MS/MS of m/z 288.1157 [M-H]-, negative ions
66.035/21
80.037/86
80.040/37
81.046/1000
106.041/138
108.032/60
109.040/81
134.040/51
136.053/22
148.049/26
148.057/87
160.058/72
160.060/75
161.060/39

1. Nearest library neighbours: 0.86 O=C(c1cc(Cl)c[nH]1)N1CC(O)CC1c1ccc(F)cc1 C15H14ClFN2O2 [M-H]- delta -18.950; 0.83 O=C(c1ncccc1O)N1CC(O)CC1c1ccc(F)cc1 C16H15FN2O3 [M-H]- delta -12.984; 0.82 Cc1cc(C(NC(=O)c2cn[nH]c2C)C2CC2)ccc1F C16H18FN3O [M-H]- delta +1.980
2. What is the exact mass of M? 289.1227
3. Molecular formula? C15H16FN3O2
4. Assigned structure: c1cc(F)ccc1C1CC(O)CN1C(=O)c1cn[nH]c1C
5. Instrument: Bruker timsTOF Pro 2
6. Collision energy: 60 eV
7. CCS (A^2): 171.3
